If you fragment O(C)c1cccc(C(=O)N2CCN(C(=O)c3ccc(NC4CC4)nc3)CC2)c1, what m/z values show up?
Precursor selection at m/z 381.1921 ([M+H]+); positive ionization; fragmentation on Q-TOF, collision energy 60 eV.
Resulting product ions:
77.0393 97 C6H5+
78.0344 31 C5H4N+
79.0551 20 C6H7+
92.0262 48
106.0657 48 C7H8N+
107.0497 100 C7H7O+
118.0531 86 C7H6N2+
121.0405 13 C6H5N2O+
132.0683 21 C8H8N2+
133.0763 87 C8H9N2+
134.0682 53
135.0452 67 C8H7O2+
161.0714 87 C9H9N2O+
163.0867 12 C9H11N2O+
190.0983 22 C10H12N3O+
245.1402 12 C13H17N4O+
Ion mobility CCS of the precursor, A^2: 199.3
